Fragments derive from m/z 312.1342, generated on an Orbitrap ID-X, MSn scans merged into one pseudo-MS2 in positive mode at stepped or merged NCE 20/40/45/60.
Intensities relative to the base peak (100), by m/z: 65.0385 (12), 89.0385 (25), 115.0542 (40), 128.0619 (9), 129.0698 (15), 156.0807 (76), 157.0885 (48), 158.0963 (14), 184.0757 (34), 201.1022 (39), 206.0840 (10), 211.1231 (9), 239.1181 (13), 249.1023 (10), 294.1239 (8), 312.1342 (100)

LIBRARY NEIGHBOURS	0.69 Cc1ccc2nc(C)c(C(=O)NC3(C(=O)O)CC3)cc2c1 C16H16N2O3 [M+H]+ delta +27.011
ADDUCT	[M+H]+
FORMULA	C17H17N3O3
FRAGMENTS	201.1022 C12H13N2O+; 184.0757 C12H10NO+; 158.0963 C11H12N+; 157.0885 C11H11N+; 156.0807 C11H10N+
SMILES	N(C(=O)c1cc(C)nc2ccc(C)cc12)C1CCC(=O)NC1=O
